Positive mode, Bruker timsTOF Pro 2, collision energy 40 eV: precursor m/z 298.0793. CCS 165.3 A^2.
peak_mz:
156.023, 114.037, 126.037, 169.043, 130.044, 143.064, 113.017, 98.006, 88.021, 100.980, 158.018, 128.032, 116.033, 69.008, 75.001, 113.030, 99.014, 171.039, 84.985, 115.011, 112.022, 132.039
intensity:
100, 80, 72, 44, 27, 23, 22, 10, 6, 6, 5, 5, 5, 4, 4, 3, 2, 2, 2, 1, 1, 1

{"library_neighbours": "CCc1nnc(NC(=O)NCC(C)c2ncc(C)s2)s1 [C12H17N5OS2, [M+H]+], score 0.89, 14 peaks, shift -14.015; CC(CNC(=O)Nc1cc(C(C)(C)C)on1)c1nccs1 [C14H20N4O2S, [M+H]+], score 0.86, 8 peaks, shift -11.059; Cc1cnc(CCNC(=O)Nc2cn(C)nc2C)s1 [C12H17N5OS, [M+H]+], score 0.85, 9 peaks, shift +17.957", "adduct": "[M+H]+", "formula": "C11H15N5OS2", "fragments": "169.043 C7H9N2OS+, 156.023 C5H6N3OS+, 130.044 C4H8N3S+, 126.037 C6H8NS+, 114.037 C5H8NS+", "groups": "urea, thiazole", "smiles": "CCc1nnc(NC(=O)NCC(C)c2nccs2)s1"}
